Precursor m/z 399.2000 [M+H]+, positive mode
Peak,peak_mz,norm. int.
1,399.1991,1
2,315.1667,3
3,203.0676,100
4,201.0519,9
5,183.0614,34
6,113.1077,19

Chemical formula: C22H24F2N4O
Anyone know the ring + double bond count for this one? 12
What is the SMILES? Cc1nnc(C(C)N2CCN(C(c3ccc(F)cc3)c3ccc(F)cc3)CC2)o1
Instrument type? Bruker timsTOF Pro 2
Energy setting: stepped 20/40/60 eV
CCS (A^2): 192.8
